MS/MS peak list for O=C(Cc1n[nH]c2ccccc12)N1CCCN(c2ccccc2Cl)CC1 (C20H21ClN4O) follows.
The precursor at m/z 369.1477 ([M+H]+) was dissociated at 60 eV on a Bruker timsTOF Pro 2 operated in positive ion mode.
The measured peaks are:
strong (>30%): 131.061 [C8H7N2+]
medium (5-30%): 159.056 [C9H7N2O+] 154.042 [C8H9ClN+] 140.027 [C7H7ClN+] 104.051 [C7H6N+] 77.039 [C6H5+]
weak (<5%): 119.073 [C8H9N+] 118.066 [C8H8N+]
CCS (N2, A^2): 183.4
